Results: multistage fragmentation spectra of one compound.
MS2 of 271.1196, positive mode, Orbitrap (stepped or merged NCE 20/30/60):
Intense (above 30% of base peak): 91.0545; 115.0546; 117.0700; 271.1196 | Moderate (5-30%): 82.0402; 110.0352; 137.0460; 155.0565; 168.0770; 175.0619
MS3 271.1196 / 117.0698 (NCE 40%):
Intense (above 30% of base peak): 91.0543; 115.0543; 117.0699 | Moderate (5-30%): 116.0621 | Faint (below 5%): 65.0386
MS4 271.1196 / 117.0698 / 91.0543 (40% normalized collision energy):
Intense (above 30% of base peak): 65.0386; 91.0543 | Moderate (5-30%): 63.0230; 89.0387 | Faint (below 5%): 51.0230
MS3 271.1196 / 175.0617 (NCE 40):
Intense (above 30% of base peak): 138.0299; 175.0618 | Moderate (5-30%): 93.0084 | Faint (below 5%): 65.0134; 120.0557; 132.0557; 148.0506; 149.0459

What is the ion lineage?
C14H15N4O2+, minus C5H6N4O2 gives C9H9+, minus C2H2 gives C7H7+
C14H15N4O2+, minus C6H8O gives C8H7N4O+
What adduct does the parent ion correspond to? [M+H]+. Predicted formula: C14H14N4O2. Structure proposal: O=C(NO)c1cnc(NC2(c3ccccc3)CC2)nc1.
